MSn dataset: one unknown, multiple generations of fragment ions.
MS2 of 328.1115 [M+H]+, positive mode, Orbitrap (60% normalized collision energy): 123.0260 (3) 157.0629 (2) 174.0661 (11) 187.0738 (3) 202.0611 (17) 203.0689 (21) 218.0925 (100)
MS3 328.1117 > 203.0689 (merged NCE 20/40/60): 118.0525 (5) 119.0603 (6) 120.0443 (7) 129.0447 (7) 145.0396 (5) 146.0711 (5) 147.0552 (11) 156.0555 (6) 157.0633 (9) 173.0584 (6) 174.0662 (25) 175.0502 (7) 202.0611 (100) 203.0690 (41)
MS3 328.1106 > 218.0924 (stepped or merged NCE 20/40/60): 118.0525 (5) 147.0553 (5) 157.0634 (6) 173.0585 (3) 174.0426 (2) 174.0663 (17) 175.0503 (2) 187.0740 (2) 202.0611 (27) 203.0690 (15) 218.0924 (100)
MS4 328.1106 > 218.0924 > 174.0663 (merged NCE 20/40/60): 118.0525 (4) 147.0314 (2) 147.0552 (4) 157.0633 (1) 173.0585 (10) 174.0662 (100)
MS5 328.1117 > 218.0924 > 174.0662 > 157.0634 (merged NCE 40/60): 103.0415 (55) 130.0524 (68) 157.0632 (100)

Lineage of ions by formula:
C17H18N3O2S+ -(C7H9S)-> C10H9N3O2+
C17H18N3O2S+ -(C6H6S)-> C11H12N3O2+ -(C2H4O)-> C9H8N3O+ -(HO)-> C9H7N3+
Molecular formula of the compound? C17H17N3O2S
Which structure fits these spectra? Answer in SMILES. c1c(OC)c(OC)cc2ncnc(N3CCc4sccc4C3)c12
